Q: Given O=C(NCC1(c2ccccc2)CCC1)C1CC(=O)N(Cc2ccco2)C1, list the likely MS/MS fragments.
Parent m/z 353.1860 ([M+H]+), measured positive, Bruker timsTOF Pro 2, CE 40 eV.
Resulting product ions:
[67.0546,0.036][C5H7+] [81.0339,1.000][C5H5O+] [91.0549,0.628][C7H7+] [112.0403,0.158][C5H6NO2+] [117.0699,0.023][C9H9+] [141.0664,0.029][C6H9N2O2+] [145.1020,0.159][C11H13+] [256.1332,0.041][C16H18NO2+]
